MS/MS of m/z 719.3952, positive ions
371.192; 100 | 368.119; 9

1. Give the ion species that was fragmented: [2M+Na]+
2. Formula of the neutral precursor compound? C17H27F3N2O2
3. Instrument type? Bruker timsTOF Pro 2
4. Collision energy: 20 eV
5. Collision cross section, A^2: 252.3
